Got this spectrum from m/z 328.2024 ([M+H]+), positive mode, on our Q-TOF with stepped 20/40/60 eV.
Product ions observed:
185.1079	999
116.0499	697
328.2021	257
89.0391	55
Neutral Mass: 327.1947
Precursor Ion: C19H26N3O2+
Fragments: 185.1079 C12H13N2+, 116.0499 C8H6N+, 89.0391 C7H5+
Formula: C19H25N3O2
Rdbe: 9
Groups: amide, tertiary amine, nitrile, benzene ring, pyrrolidine
Smiles: c1ccc(CN2CCCC2C(=O)NCC2CCOCC2)c(C#N)c1
